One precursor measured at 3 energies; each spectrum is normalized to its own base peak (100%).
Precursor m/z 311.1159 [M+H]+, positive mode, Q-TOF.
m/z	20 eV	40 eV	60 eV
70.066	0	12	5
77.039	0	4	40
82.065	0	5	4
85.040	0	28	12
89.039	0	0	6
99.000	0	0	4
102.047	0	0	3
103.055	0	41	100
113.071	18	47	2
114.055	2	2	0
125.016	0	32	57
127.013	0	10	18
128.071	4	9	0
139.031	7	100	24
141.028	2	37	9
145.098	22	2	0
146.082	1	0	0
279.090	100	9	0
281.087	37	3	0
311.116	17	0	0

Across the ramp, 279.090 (C14H16ClN2O2+) is the base peak at the low end and 103.055 (C8H7+) at the high end.
1. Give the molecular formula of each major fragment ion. 279.090 C14H16ClN2O2+, 145.098 C6H13N2O2+, 139.031 C8H8Cl+, 125.016 C7H6Cl+, 113.071 C5H9N2O+, 103.055 C8H7+, 85.040 C3H5N2O+, 77.039 C6H5+
2. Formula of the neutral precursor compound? C15H19ClN2O3
3. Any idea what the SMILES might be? COC(=O)N1CCC(NC(=O)CCc2cccc(Cl)c2)C1
